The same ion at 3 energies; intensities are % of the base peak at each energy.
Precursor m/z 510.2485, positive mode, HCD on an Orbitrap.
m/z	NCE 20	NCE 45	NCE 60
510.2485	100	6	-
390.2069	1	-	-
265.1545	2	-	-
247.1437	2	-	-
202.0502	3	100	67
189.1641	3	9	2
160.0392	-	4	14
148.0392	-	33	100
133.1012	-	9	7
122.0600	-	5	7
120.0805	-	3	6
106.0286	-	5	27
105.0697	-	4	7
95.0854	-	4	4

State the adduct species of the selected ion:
[M+H]+
Annotate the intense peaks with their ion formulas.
202.0502 C11H8NO3+; 160.0392 C9H6NO2+
Molecular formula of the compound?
C29H35NO7
Name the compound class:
Lipids and lipid-like molecules > Steroids and steroid derivatives
Compound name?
Pyripyropene O
Structure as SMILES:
CC(=O)OCC1(C)C(OC(C)=O)CCC2(C)C3Cc4c(cc(-c5cccnc5)oc4=O)OC3(C)CCC12
Organisms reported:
Aspergillus fumigatus
